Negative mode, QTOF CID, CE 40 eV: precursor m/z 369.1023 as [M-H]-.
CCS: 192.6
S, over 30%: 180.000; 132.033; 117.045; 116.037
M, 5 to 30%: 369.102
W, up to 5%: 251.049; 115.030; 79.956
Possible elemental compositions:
C18H18N4O3S (-1.0 ppm), C17H23Cl2F3O (+4.8 ppm), C23H15FN2O2 (-5.9 ppm), C14H18N4O8 (-7.8 ppm); 126 CHNOPSFCl formulas within 10 ppm
Molecular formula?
C18H18N4O3S
What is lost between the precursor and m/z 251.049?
C7H6N2
Candidate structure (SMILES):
c1cccc(C2CC(=O)NCCN2S(=O)(=O)c2c[nH]c3ncccc23)c1
